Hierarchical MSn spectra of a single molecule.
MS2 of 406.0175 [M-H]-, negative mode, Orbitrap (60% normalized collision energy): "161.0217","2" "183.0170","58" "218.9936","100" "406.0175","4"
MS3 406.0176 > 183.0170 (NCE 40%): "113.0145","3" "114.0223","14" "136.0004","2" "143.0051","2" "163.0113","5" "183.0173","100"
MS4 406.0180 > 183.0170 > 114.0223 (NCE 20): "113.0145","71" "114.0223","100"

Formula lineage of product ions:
C16H7ClF6N3O- -(C8H5ClF3NO)-> C8H2F3N2- -(CF3)-> C7H2N2-
What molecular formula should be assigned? C16H8ClF6N3O
Propose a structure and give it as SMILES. O=C(Nc1ccc(C(F)(F)F)cc1)c1cc(Cl)cc2[nH]c(C(F)(F)F)nc12
